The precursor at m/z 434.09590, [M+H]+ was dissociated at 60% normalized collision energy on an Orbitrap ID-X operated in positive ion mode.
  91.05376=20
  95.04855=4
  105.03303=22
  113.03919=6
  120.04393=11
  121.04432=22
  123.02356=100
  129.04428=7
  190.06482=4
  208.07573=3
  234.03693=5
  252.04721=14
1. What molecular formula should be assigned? C23H16FN3O3S
2. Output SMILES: O=C(CSc1nnc(-c2cccc(F)c2)o1)Nc1ccccc1C(=O)c1ccccc1
